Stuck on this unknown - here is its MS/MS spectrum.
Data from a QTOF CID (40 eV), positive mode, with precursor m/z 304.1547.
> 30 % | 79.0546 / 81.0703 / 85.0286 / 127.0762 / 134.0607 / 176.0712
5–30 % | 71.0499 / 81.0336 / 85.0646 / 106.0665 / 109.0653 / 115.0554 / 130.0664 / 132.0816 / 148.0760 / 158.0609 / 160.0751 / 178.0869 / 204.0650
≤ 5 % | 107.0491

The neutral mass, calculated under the [M+H]+ assumption, is 304.1547 - 1.0073 = 303.1474 Da.
Filtering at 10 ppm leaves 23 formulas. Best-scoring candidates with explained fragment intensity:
C17H21NO4 +1.2 ppm, 100%
C11H22N5O3P +4.6 ppm, 82%
C15H18FN5O -7.0 ppm, 87%
m/z 127.0762 is explained by C17H21NO4 as C7H11O2+; no subformula of C15H18FN5O matches it.
Note: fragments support C17H21NO4 best. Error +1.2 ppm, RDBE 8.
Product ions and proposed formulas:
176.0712 C10H10NO2+, loss of C7H12O2
134.0607 C8H8NO+, loss of C9H14O3
127.0762 C7H11O2+, loss of C10H11NO2
85.0286 C4H5O2+, loss of C13H17NO2
81.0703 C6H9+, loss of C11H13NO4
Identified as O=C(CCC1CCCO1)Nc1ccc(C2CC2C(=O)O)cc1 (molecular formula C17H21NO4).
